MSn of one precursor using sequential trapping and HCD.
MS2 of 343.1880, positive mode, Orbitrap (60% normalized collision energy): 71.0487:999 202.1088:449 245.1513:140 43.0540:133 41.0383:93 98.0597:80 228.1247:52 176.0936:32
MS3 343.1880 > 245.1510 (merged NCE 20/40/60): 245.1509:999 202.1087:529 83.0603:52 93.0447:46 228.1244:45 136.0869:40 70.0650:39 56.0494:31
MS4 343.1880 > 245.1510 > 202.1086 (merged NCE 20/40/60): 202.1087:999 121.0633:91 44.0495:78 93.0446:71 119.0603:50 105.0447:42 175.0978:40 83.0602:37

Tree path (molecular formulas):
C17H23N6O2+ -(C5H6O2)-> C12H17N6+ -(C2H5N)-> C10H12N5+
Which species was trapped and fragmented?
[M+H]+
What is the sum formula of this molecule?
C17H22N6O2
Canonical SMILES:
O1CCCC1C(=O)N1CCN(c2cc(-n3cc(C)cn3)ncn2)CC1
